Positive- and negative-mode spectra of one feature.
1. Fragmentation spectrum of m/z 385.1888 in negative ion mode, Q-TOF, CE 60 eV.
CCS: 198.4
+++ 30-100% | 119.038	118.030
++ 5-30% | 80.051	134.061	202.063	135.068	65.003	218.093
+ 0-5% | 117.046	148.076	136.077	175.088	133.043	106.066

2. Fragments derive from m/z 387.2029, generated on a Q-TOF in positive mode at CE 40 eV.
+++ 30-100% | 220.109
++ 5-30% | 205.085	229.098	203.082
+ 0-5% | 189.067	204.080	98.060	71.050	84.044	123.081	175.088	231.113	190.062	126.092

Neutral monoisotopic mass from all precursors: 386.1961 from 385.1888 as [M-H]-, 386.1956 from 387.2029 as [M+H]+.
FORMULA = C20H26N4O4
FRAGMENTS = from the [M-H]- precursor, 202.063 C10H8N3O2-, 134.061 C8H8NO-, 118.030 C7H4NO-, 80.051 C5H6N-, 65.003 C4HO-
SMILES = Cc1noc2nc(C(C)C)cc(C(=O)NC3CCC(=O)NC3C3CCCO3)c12
